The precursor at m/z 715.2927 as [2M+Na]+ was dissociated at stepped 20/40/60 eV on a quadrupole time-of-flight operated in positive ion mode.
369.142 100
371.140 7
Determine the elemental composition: C19H23FN2OS. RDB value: 9.
